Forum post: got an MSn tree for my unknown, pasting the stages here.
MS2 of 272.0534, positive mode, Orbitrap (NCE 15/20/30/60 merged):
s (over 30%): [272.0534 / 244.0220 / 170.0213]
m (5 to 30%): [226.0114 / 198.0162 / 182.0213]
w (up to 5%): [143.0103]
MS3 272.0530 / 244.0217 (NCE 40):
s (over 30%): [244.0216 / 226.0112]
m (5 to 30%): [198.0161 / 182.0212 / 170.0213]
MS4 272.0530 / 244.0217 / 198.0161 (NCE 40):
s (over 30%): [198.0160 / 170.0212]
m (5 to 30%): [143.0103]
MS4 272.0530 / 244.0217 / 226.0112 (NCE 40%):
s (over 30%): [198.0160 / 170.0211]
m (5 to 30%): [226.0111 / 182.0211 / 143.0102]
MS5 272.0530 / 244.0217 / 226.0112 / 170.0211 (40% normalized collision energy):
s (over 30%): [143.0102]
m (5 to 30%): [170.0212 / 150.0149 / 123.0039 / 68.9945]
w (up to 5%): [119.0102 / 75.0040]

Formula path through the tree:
C12H9F3NO3+, minus C2H4 gives C10H5F3NO3+, minus CH2O2 gives C9H3F3NO+
C12H9F3NO3+, minus C2H4 gives C10H5F3NO3+, minus H2O gives C10H3F3NO2+, minus C2O2 gives C8H3F3N+
Question: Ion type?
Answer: [M+H]+
Question: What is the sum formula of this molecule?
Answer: C12H8F3NO3
Question: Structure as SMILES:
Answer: CCOC(=O)c1c[nH]c2c(F)c(F)c(F)cc2c1=O
Question: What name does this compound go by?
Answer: ethyl 6,7,8-trifluoro-4-hydroxyquinoline-3-carboxylate
